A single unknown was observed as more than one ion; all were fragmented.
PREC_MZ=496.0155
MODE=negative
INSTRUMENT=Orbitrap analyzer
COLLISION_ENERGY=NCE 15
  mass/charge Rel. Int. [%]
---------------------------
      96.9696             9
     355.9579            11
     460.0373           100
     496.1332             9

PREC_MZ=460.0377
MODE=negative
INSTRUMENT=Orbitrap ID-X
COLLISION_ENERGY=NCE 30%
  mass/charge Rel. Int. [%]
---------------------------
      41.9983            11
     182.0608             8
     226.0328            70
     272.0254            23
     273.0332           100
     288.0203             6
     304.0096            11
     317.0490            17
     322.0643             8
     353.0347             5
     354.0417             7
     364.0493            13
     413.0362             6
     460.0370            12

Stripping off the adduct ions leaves 461.0461 from 496.0155 as [M+Cl]-; 461.0450 from 460.0377 as [M-H]-.
Identify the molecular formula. C18H15N5O6S2
Assign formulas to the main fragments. from the [M+Cl]- precursor, 460.0373 C18H14N5O6S2-
Which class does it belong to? Benzenesulfonamides
Enter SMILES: COc1nccnc1NS(=O)(=O)c1ccc(NC(=O)C=Cc2ccc([N+](=O)[O-])s2)cc1
Proper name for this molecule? Necrosulfonamide
